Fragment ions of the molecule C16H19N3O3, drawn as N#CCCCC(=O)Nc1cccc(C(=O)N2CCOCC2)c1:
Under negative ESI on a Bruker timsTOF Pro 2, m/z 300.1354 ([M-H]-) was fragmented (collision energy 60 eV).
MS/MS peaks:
BIG PEAKS (>30%): 92.0512 [C6H6N-]	136.0406 | MID-SIZE PEAKS (5-30%): 91.0430 [C6H5N-]	105.0585 [C7H7N-]	118.0655 [C8H8N-]	134.0607 [C8H8NO-]	161.0721 [C9H9N2O-]	205.0983 [C11H13N2O2-] | SMALL PEAKS (<5%): 117.0453 [C7H5N2-]	120.0450 [C7H6NO-]	145.0422 [C8H5N2O-]	147.0921 [C9H11N2-]	157.0770 [C10H9N2-]	159.0557 [C9H7N2O-]	173.0715 [C10H9N2O-]	177.1033 [C10H13N2O-]
Collision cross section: 175.3
